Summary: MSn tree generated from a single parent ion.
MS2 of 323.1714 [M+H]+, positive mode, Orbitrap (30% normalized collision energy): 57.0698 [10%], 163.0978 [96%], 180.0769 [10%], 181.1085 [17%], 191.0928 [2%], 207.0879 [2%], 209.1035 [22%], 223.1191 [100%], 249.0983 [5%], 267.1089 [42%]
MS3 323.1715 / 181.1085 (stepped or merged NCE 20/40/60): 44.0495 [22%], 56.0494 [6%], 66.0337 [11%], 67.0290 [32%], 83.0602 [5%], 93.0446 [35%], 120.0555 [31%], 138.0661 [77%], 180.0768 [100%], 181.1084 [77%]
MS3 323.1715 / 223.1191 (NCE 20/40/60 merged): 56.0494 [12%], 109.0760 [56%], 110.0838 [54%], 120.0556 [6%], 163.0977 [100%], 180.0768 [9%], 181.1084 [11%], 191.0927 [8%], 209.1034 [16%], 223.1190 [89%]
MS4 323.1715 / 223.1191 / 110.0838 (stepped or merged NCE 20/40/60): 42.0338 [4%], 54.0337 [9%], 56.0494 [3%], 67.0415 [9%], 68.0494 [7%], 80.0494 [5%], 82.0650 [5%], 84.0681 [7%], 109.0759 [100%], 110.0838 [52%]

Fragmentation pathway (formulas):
C15H23N4O4+, minus C7H10O3 gives C8H13N4O+
C15H23N4O4+, minus C5H8O2 gives C10H15N4O2+, minus C4H5N2O2 gives C6H10N2+
FORMULA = C15H22N4O4
SMILES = COC(=O)c1cncc(N2CCN(C(=O)OC(C)(C)C)CC2)n1
